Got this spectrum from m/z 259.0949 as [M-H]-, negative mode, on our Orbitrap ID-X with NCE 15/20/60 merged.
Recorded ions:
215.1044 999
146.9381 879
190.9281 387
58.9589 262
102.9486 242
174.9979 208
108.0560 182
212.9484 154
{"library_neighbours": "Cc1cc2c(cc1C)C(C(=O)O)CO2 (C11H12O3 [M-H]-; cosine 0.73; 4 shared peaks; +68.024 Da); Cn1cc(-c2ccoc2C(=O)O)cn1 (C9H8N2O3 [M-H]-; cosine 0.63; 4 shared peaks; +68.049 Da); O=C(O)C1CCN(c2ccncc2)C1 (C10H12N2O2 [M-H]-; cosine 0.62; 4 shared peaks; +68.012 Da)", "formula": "C11H12N6O2", "fragments": "215.1044 C10H11N6-", "neutral_losses": "CO2 (carbon dioxide) to 215.1044", "smiles": "O=C(O)c1cn(C2CCN(c3cnccn3)C2)nn1"}
